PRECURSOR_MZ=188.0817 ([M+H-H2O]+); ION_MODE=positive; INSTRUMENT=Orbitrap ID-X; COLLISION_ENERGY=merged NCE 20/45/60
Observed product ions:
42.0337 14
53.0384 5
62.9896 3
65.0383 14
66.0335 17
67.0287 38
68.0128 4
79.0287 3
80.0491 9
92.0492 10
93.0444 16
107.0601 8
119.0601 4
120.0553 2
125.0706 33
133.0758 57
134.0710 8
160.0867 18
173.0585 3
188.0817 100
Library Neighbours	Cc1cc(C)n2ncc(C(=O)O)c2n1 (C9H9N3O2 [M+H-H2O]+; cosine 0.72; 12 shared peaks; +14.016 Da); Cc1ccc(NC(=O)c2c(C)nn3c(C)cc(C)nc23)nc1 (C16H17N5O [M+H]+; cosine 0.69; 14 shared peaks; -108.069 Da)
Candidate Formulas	C10H11N3O2 (-0.7 ppm), C5H12ClN7 (+3.5 ppm)
Formula	C10H11N3O2
Rdbe	7
Smiles	Cc1cc(C)n2nc(C)c(C(=O)O)c2n1
Name	2,5,7-trimethylpyrazolo[1,5-a]pyrimidine-3-carboxylic acid
